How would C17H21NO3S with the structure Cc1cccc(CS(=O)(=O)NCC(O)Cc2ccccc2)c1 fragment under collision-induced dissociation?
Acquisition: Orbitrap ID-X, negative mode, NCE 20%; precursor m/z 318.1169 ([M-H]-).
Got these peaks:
226.0547 (100, C10H12NO3S-), 318.1175 (67, C17H20NO3S-), 300.1070 (47, C17H18NO2S-), 169.0332 (15, C8H9O2S-), 63.9626 (13, O2S-), 184.0442 (4, C8H10NO2S-)
